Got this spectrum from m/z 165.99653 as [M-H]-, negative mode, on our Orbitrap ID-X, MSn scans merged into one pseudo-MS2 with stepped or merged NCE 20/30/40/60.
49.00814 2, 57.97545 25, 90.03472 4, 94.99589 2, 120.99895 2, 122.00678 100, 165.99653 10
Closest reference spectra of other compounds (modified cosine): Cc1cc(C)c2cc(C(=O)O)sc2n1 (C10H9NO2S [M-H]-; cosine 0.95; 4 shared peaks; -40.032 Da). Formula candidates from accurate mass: C7H5NO2S (-1.8 ppm), C4H3F2NO4 (+4.7 ppm). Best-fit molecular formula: C7H5NO2S. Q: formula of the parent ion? C7H4NO2S-. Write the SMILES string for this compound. O=C(O)c1cc2ccsc2[nH]1.
